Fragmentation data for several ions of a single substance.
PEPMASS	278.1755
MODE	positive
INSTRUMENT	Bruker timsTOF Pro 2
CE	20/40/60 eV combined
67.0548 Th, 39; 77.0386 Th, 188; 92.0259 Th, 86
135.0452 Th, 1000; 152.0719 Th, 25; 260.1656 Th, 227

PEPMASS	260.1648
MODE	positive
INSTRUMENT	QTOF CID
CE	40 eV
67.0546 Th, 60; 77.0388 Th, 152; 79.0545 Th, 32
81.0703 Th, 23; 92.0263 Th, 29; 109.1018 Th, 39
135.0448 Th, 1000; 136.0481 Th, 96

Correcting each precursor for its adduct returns 277.1682 from 278.1755 as [M+H]+, 277.1681 from 260.1648 as [M+H-H2O]+.
1. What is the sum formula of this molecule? C16H23NO3
2. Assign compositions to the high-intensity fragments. from the [M+H]+ precursor, 260.1656 C16H22NO2+; 135.0452 C8H7O2+; 92.0259 C6H4O+; 77.0386 C6H5+; 67.0548 C5H7+
3. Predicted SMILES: COc1ccccc1C(=O)NCC1(O)CCCCCC1
